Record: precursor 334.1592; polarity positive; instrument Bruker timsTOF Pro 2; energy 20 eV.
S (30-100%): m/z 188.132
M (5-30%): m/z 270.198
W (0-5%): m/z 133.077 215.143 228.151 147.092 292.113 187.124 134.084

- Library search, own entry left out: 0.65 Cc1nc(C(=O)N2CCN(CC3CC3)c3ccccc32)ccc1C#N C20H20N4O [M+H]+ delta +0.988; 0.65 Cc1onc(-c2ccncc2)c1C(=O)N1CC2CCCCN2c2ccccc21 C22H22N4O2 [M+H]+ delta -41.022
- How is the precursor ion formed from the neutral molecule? [M+H]+
- Anyone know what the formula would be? C17H23N3O2S
- Formula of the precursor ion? C17H24N3O2S+
- Propose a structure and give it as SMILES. N#CCCCCS(=O)(=O)N1CCN(CC2CC2)c2ccccc21
